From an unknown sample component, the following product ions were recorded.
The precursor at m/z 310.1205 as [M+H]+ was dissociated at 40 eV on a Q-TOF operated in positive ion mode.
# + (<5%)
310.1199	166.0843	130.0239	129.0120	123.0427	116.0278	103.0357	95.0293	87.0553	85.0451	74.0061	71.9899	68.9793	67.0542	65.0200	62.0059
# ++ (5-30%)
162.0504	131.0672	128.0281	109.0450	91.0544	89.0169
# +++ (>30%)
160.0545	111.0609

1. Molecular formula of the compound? C12H18F3N3OS
2. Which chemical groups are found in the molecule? methoxy, aniline nitrogen, trifluoromethyl
3. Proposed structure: COCc1nnc(N(C)C2CCC(C(F)(F)F)CC2)s1
4. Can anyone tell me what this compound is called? 5-(methoxymethyl)-N-methyl-N-[4-(trifluoromethyl)cyclohexyl]-1,3,4-thiadiazol-2-amine
